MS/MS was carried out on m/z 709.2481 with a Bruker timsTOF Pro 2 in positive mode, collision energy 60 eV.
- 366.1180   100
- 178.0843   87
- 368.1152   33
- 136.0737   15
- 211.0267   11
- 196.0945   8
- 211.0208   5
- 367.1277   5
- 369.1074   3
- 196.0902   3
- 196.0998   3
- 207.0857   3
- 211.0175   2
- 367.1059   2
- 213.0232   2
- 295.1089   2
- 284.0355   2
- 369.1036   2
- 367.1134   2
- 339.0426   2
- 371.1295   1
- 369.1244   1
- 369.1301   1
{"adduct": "[2M+Na]+", "neutral_mass": "343.1299", "formula": "C15H22ClN3O4", "fragments": "196.0945 C8H15NNaO3+; 178.0843 C8H13NNaO2+; 136.0737 C6H11NNaO+", "rdbe": "6", "smiles": "Cc1nn(CC(=O)N(CCC(=O)O)CC2CCCO2)c(C)c1Cl"}
